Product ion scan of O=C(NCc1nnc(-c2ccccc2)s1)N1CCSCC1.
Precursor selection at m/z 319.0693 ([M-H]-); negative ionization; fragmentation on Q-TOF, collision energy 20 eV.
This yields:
dominant [over 30%] at m/z 102.038 / 112.981 / 216.025 / 259.067.
intermediate [5 to 30%] at m/z 156.023 / 319.069.
minor [up to 5%] at m/z 122.035.
CCS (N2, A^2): 178.5
